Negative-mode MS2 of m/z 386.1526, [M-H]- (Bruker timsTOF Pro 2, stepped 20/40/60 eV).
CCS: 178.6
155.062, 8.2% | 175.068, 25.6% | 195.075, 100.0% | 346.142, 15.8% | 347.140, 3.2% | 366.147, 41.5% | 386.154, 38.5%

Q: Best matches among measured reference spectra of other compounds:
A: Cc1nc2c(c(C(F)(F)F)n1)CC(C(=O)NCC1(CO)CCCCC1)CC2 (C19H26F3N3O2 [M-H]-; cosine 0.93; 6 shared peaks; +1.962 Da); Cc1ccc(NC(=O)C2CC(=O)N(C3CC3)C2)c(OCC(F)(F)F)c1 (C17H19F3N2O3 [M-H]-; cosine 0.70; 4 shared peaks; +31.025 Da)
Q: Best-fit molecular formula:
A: C18H24F3N3OS
Q: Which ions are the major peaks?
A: 366.147 C18H22F2N3OS-, 346.142 C18H21FN3OS-, 175.068 C10H8FN2-
Q: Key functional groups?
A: amide; thioether; pyrimidine; trifluoromethyl
Q: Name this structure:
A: 2-methyl-N-[3-(methylsulfanyl)cyclohexyl]-4-(trifluoromethyl)-5,6,7,8-tetrahydroquinazoline-6-carboxamide
Q: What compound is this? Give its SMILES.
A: CSC1CCCC(NC(=O)C2CCc3nc(C)nc(C(F)(F)F)c3C2)C1
